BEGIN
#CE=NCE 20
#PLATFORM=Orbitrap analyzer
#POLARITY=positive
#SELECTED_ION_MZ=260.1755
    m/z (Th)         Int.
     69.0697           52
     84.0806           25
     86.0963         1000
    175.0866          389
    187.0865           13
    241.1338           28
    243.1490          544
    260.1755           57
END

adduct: [M+H]+
formula: C15H21N3O
neutral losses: H3N (ammonia) to 243.1490
class: Quinolines and derivatives / Aminoquinolines and derivatives
smiles: COc1cc(NC(C)CCCN)c2ncccc2c1
name: Primaquine
